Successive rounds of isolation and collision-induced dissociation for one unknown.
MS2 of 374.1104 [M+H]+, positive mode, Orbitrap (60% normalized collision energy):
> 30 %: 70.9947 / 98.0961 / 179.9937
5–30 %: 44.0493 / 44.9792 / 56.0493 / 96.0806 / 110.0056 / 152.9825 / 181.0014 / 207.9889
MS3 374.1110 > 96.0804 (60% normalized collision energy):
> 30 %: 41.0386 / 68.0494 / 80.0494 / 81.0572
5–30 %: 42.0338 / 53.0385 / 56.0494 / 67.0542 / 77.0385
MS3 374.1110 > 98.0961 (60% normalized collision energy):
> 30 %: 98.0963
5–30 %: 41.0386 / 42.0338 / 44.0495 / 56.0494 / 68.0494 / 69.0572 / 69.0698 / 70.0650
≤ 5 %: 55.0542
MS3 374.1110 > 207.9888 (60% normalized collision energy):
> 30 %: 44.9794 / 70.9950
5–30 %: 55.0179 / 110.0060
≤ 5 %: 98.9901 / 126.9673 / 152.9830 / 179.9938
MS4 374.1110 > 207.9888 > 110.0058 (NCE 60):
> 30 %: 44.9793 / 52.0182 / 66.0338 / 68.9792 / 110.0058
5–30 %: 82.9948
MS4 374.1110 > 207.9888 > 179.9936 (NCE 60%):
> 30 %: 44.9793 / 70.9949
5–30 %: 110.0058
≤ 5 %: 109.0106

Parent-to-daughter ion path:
C17H20N5OS2+ -(C11H10N4OS2)-> C6H10N+
C17H20N5OS2+ -(C11H8N4OS2)-> C6H12N+
C17H20N5OS2+ -(C8H14N4)-> C9H6NOS2+ -(C4H2OS)-> C5H4NS+
C17H20N5OS2+ -(C8H14N4)-> C9H6NOS2+ -(CO)-> C8H6NS2+
Formula: C17H19N5OS2
Name: 2-[2-(thiophen-2-yl)-1,3-thiazol-4-yl]-1-{4-[(1H-1,2,3-triazol-1-yl)methyl]piperidin-1-yl}ethan-1-one
Smiles: O=C(Cc1csc(-c2cccs2)n1)N1CCC(Cn2ccnn2)CC1
